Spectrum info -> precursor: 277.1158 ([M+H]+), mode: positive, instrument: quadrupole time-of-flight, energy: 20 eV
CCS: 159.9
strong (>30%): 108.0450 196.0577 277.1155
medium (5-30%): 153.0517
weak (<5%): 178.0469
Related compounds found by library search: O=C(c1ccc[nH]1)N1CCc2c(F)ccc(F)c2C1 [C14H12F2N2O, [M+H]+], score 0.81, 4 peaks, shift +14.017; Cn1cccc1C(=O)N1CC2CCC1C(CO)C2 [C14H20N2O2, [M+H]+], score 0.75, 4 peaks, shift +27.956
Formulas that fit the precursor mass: C12H15F3N2O2 (-0.1 ppm), C10H12N8O2 (+0.7 ppm), C13H19F2O2P (-2.0 ppm), C15H14F2N2O (+4.0 ppm), C10H20F3O3P (-6.1 ppm); 23 CHNOPSFCl formulas within 10 ppm
Determine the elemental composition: C15H14F2N2O
Peak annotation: 196.0577 C10H8F2NO+; 178.0469 C10H6F2N+; 153.0517 C9H7F2+; 108.0450 C6H6NO+
double_bond_equivalents: 9
What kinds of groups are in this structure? amide; benzene ring; aryl fluoride
In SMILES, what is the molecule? Cc1[nH]ccc1C(=O)N1CCc2c(F)ccc(F)c2C1
Best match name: 5,8-difluoro-2-(2-methyl-1H-pyrrole-3-carbonyl)-1,2,3,4-tetrahydroisoquinoline
